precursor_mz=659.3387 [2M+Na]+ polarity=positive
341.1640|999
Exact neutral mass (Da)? 318.1744
Provide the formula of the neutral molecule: C18H23FN2O2
What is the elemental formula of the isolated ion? C36H46F2N4NaO4+
Instrument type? Bruker timsTOF Pro 2
Energy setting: 40 eV
Collision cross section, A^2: 248.4
